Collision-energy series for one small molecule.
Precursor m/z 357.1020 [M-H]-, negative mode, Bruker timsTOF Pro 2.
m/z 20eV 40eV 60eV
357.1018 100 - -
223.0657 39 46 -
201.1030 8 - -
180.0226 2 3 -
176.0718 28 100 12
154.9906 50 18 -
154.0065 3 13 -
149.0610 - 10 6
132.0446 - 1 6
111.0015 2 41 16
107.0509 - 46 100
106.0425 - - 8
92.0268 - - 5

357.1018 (C19H18ClN2O3-) dominates at low energy and 107.0509 (C7H7O-) at high energy.
- Major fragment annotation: 223.0657 C11H12ClN2O-, 176.0718 C10H10NO2-, 154.0065 C7H5ClNO-, 149.0610 C9H9O2-, 111.0015 C6H4Cl-, 107.0509 C7H7O-
- Identify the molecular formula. C19H19ClN2O3
- Title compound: 2-[4-(4-chlorobenzoyl)piperazine-1-carbonyl]-5-methylphenol
- Best-matching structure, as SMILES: Cc1ccc(C(=O)N2CCN(C(=O)c3ccc(Cl)cc3)CC2)c(O)c1
